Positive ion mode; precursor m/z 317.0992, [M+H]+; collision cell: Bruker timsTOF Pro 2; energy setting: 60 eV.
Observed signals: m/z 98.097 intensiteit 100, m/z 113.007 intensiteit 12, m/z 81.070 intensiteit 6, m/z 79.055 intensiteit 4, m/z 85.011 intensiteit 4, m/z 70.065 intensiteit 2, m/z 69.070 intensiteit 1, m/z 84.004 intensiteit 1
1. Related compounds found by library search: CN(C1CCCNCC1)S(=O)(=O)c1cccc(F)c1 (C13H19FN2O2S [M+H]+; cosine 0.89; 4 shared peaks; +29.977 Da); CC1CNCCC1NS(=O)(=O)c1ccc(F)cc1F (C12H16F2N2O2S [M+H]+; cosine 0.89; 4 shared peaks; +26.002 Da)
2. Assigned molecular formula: C13H20N2O3S2
3. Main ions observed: 98.097 C6H12N+, 85.011 C4H5S+, 81.070 C6H9+, 79.055 C6H7+
4. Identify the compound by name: N-[(5-methanesulfonylthiophen-2-yl)methyl]azepane-2-carboxamide
5. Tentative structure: CS(=O)(=O)c1ccc(CNC(=O)C2CCCCCN2)s1
